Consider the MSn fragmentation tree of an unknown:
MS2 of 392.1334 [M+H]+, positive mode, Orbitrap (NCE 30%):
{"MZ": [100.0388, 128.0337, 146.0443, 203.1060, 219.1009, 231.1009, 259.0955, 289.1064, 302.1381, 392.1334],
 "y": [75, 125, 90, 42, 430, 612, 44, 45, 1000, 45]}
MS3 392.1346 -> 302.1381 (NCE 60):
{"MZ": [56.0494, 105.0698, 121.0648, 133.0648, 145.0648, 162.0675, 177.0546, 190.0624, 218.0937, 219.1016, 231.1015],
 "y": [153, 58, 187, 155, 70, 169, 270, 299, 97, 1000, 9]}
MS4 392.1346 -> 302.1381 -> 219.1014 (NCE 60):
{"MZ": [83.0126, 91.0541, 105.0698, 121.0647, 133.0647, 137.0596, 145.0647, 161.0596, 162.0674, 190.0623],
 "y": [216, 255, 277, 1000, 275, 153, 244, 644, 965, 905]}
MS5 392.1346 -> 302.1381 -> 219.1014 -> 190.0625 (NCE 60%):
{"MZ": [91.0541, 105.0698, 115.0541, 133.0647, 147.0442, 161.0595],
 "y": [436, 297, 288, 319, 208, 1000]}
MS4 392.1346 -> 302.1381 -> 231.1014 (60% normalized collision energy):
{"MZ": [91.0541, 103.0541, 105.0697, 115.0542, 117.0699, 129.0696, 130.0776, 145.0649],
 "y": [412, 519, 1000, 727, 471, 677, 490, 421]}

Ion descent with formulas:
C19H22NO8+ -(C2H2O4)-> C17H20NO4+ -(C4H5NO)-> C13H15O3+ -(C2H5)-> C11H10O3+
C19H22NO8+ -(C2H2O4)-> C17H20NO4+ -(C3H5NO)-> C14H15O3+
Neutral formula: C19H21NO8. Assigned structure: CCCc1cc(=O)oc2c(C)c(OCC(=O)NC(CC(=O)O)C(=O)O)ccc12. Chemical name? EiM07-16913.
